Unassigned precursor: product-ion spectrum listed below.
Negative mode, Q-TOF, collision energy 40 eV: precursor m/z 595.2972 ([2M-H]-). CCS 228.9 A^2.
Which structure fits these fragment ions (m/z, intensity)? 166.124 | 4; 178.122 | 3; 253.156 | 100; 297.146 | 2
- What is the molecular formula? C14H22N2O5
- SMILES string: CNC(=O)C12CCOCC1CN(C(=O)C(C)(C)C(=O)O)C2
